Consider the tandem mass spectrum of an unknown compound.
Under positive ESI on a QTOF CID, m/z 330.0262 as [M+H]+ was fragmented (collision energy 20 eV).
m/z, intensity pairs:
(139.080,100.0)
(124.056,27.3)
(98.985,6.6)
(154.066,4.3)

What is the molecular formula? C13H12FNO4S2
Structure, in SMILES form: CCN(c1cccc(F)c1)S(=O)(=O)c1cc(C(=O)O)cs1
